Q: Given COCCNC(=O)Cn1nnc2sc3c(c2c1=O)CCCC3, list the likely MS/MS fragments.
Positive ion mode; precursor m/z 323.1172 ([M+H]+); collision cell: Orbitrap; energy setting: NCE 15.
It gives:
56.049 [15%],
85.052 [17%],
87.068 [23%],
117.078 [22%],
165.037 [16%],
180.048 [11%],
181.032 [61%],
192.048 [47%],
210.058 [49%],
230.105 [14%],
234.136 [21%],
235.090 [100%],
235.144 [29%],
248.049 [22%],
263.085 [43%],
323.117 [95%]
